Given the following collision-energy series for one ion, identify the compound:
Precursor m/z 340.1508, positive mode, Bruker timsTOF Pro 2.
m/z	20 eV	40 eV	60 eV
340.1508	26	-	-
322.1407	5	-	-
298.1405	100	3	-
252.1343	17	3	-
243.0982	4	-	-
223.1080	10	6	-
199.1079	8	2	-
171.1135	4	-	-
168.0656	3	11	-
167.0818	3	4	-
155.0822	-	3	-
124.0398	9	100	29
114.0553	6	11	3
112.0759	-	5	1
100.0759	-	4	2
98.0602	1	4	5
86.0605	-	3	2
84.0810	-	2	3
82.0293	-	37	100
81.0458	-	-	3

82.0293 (C4H4NO+) becomes the base peak at high energy, while 298.1405 (C13H20N3O5+) holds that role at low energy.
1. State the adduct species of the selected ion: [M+H]+
2. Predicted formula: C15H21N3O6
3. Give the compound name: 2-(N-{[4-(3,5-dimethyl-1,2-oxazole-4-carbonyl)morpholin-2-yl]methyl}acetamido)acetic acid
4. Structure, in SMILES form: CC(=O)N(CC(=O)O)CC1CN(C(=O)c2c(C)noc2C)CCO1
